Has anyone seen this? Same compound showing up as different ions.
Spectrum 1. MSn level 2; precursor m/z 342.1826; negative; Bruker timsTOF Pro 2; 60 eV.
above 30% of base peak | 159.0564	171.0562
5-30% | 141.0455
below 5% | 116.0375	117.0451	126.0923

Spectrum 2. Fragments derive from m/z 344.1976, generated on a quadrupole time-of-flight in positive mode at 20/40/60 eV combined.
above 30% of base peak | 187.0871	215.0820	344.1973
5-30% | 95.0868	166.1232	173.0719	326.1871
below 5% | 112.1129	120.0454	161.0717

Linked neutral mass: 343.1899 from 342.1826 as [M-H]-, 343.1903 from 344.1976 as [M+H]+
FORMULA	C19H25N3O3
FRAGMENTS	from the [M+H]+ precursor, 326.1871 C19H24N3O2+; 215.0820 C12H11N2O2+; 187.0871 C11H11N2O+; 173.0719 C10H9N2O+; 166.1232 C10H16NO+
NAME	N-(2-cyclopentyl-2-hydroxyethyl)-4-(4-oxo-3,4-dihydroquinazolin-2-yl)butanamide
SMILES	O=C(CCCc1nc2ccccc2c(=O)[nH]1)NCC(O)C1CCCC1
